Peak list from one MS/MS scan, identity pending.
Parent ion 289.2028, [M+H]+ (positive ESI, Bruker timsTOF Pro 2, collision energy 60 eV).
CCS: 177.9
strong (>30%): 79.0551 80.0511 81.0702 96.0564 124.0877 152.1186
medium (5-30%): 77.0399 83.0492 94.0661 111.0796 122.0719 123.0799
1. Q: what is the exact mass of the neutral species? 288.1950
2. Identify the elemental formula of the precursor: C16H25N4O+
3. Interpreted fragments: 152.1186 C8H14N3+, 124.0877 C6H10N3+, 123.0799 C8H11O+, 83.0492 C5H7O+, 81.0702 C6H9+, 80.0511 C5H6N+, 79.0551 C6H7+, 77.0399 C6H5+
4. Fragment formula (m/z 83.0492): C5H7O+
5. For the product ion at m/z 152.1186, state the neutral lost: C8H11NO
6. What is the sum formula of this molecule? C16H24N4O
7. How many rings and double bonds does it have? 7
8. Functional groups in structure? amide; secondary amine; piperidine; pyrazole
9. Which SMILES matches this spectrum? CCn1nc(NC(=O)C2CC23CCNCC3)cc1C1CC1
10. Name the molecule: N-(5-cyclopropyl-1-ethyl-1H-pyrazol-3-yl)-6-azaspiro[2.5]octane-1-carboxamide
